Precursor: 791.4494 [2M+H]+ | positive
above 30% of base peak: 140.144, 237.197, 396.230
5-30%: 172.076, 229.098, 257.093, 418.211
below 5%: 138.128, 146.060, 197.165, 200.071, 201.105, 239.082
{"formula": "C23H29N3O3", "fragments": "396.230 C23H30N3O3+, 257.093 C14H13N2O3+, 229.098 C13H13N2O2+, 200.071 C12H10NO2+, 197.165 C11H21N2O+, 172.076 C11H10NO+, 140.144 C9H18N+", "smiles": "CC1CCN(C(=O)CNC(=O)C2c3ccccc3C(=O)N2C2CC2)CC12CCC2", "instrument": "Bruker timsTOF Pro 2", "collision_energy": "20/40/60 eV combined", "ccs": "279.5"}
